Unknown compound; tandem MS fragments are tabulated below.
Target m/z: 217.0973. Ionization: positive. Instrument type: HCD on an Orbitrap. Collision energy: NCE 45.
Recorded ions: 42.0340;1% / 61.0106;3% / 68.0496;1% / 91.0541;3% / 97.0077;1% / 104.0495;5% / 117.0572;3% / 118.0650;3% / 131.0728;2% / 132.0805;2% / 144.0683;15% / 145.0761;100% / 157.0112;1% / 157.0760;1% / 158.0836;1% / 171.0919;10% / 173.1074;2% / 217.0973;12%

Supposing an [M+H]+ ion, M works out to 217.0973 - 1.0073 = 216.0900 Da.
The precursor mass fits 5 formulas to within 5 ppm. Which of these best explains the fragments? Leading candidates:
C12H12N2O2 +0.7 ppm, 97%
C7H15F3N2S -3.6 ppm, 2%
C9H13FN2O3 -4.6 ppm, 3%
C7H13ClN6 +4.6 ppm, 3%
m/z 145.0761 fits C9H9N2+ from C12H12N2O2 but has no sub-formula in C7H13ClN6.
We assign C12H12N2O2, which fits the MS/MS peaks best (+0.7 ppm; RDBE = 8).
Peak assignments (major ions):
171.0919 C11H11N2+, loss of formic acid (or H2O + CO) (CH2O2)
145.0761 C9H9N2+, loss of C3H4O2
144.0683 C9H8N2+, loss of C3H5O2
Interpreted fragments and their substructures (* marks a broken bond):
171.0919 *C(C)n1ccnc1-c1ccccc1
145.0761 *n1ccnc1-c1ccccc1
144.0683 *n1ccnc1-c1ccccc1
Verdict: CC(C(=O)O)n1ccnc1-c1ccccc1 (formula C12H12N2O2).
